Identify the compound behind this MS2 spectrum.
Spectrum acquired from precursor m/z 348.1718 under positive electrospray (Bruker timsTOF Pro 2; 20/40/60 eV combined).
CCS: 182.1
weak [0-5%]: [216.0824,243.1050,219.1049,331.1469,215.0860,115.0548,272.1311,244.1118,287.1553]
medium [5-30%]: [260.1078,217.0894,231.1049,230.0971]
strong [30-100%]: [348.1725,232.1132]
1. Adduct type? [M+H]+
2. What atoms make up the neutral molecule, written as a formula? C21H21N3O2
3. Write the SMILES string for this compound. Cc1c(CC(=O)N(C)CC(N)=O)c(-c2ccccc2)nc2ccccc12
4. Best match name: 2-[N-methyl-2-(4-methyl-2-phenylquinolin-3-yl)acetamido]acetamide
